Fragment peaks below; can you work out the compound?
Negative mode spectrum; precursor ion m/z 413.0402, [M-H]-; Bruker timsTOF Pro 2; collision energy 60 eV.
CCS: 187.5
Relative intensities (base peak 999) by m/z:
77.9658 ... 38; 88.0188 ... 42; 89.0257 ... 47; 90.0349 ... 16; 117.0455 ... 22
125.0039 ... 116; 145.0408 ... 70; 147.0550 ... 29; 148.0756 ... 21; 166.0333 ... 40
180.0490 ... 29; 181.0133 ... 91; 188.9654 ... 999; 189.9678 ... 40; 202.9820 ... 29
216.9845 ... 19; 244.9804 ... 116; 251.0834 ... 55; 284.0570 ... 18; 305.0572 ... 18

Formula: C17H19ClN2O4S2
Smiles: CC(c1ccc(S(C)=O)cc1)N(C)C(=O)c1ccc(S(N)(=O)=O)cc1Cl
